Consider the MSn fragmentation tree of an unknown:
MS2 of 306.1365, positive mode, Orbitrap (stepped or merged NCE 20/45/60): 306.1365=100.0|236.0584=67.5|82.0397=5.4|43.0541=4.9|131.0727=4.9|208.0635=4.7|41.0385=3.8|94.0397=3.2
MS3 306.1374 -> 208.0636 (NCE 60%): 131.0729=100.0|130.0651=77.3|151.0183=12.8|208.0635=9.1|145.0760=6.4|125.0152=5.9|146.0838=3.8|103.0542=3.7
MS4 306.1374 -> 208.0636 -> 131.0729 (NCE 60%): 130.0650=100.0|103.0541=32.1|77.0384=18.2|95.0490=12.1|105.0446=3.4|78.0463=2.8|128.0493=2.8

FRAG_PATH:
C16H21ClN3O+ -(C6H10O)-> C10H11ClN3+
Precursor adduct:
[M+H]+
Determine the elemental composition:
C16H20ClN3O
Enter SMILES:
Cc1c(Cl)cccc1-n1ccnc(NCCC(C)C)c1=O
